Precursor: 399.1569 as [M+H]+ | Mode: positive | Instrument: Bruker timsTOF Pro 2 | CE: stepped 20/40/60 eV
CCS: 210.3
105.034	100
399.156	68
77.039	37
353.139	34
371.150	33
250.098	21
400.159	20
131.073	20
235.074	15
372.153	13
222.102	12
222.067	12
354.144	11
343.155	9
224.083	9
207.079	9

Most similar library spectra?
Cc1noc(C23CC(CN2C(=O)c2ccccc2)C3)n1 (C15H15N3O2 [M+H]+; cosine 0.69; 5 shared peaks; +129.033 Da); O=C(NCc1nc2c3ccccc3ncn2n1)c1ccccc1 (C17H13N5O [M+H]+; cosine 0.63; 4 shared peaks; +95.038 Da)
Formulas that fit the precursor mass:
C22H18N6O2 (+1.3 ppm), C13H25Cl2FN8O (-4.1 ppm), C21H25ClF2O3 (+9.0 ppm), C14H27FN4O4S2 (+9.7 ppm); 140 CHNOPSFCl formulas within 10 ppm
Provide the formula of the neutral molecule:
C22H18N6O2
Which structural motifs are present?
amide; benzene ring; pyridine
Structure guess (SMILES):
Cc1cccc(-n2cc(C(=O)Nc3ccc(NC(=O)c4ccccc4)nc3)nn2)c1
